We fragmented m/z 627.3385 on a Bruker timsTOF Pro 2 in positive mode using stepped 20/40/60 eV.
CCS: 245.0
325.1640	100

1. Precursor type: [2M+Na]+
2. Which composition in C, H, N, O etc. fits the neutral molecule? C16H22N4O2
3. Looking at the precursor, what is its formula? C32H44N8NaO4+
4. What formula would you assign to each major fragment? 325.1640 C16H22N4NaO2+
